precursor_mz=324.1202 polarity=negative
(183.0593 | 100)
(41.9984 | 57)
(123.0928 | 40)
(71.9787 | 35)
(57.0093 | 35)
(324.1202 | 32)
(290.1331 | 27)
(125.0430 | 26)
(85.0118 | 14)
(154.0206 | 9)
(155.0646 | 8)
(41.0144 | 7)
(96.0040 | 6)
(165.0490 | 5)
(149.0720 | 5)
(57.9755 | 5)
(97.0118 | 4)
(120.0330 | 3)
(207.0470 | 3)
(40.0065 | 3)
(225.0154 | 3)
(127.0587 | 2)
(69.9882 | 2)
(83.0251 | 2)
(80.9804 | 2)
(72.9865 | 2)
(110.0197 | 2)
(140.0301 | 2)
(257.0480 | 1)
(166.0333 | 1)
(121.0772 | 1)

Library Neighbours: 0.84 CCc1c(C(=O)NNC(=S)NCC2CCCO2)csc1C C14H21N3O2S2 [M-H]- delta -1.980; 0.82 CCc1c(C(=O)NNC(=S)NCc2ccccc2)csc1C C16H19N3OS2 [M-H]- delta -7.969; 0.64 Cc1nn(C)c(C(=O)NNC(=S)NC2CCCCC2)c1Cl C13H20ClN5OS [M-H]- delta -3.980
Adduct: [M-H]-
Formula: C15H23N3OS2
Diagnostic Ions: 41.9984 = cyanate
Smiles: CCc1c(C(=O)NNC(=S)NC2CCCCC2)csc1C
Instrument: Orbitrap ID-X, MSn scans merged into one pseudo-MS2
Collision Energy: merged NCE 20/30/40/60
